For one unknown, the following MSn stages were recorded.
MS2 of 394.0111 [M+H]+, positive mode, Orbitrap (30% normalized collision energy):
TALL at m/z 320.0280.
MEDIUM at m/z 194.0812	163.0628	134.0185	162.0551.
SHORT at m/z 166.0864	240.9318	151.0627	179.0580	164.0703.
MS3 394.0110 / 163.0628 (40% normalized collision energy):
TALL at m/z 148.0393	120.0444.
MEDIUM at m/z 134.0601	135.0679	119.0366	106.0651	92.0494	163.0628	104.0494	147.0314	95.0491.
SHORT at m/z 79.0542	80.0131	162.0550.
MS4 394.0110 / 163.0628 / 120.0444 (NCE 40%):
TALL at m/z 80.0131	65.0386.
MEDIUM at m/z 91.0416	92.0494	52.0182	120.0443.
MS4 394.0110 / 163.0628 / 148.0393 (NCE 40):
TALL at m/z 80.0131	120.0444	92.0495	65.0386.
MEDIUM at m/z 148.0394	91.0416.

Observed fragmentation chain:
C17H17BrNO3S+, minus C8H8BrOS gives C9H9NO2+, minus C2H3O gives C7H6NO+
C17H17BrNO3S+, minus C8H8BrOS gives C9H9NO2+, minus CH3 gives C8H6NO2+
FORMULA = C17H16BrNO3S
CLASS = Methoxybenzenes
SMILES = COc1ccc(N2C(=O)CSC2c2cccc(Br)c2)c(OC)c1
